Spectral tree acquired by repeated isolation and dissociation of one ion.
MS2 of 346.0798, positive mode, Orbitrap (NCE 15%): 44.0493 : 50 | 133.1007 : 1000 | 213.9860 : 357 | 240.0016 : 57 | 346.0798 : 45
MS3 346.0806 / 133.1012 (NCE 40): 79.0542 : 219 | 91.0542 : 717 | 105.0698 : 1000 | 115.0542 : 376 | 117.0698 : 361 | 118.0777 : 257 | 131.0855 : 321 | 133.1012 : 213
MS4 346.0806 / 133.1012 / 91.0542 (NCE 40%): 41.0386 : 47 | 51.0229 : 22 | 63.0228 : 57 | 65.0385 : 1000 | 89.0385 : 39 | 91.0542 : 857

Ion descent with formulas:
C18H21BrNO+, minus C8H8BrNO gives C10H13+, minus C3H6 gives C7H7+
1. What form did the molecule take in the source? [M+H]+
2. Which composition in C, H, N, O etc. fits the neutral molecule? C18H20BrNO
3. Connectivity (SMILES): Cc1ccc(C)c(C(C)NC(=O)Cc2ccc(Br)cc2)c1
